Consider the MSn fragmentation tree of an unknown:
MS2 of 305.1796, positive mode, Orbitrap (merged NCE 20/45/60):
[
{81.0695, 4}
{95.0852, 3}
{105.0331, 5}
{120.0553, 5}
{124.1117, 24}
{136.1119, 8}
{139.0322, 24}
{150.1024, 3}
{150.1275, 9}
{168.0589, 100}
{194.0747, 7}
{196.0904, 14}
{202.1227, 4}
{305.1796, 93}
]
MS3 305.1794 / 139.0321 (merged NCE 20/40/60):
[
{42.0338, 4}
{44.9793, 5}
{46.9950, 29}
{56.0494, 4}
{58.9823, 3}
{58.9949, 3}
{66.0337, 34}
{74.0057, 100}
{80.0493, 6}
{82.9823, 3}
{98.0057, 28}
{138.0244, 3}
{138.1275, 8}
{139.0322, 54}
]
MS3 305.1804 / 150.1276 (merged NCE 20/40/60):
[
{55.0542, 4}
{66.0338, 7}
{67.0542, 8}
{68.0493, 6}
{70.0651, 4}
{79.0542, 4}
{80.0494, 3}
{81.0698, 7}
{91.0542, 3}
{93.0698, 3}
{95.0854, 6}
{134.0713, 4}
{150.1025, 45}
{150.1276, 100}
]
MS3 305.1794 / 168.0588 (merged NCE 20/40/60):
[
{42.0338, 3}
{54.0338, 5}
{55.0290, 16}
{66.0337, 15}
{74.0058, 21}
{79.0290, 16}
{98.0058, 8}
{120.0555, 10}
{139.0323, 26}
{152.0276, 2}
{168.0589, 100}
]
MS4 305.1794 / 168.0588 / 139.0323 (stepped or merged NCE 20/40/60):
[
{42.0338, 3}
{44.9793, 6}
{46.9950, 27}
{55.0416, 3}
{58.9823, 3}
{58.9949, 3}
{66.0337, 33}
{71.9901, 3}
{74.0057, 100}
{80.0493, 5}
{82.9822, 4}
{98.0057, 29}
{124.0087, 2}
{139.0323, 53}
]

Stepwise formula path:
C16H25N4S+, minus C10H18N2 gives C6H7N2S+
C16H25N4S+, minus C6H9N3S gives C10H16N+
C16H25N4S+, minus C9H15N gives C7H10N3S+, minus CH3N gives C6H7N2S+
Adduct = [M+H]+
Formula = C16H24N4S
Smiles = CSc1nc(C)cc(N2CC(N3CC4CCCC4C3)C2)n1
Name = 4-methyl-2-(methylsulfanyl)-6-(3-{octahydrocyclopenta[c]pyrrol-2-yl}azetidin-1-yl)pyrimidine
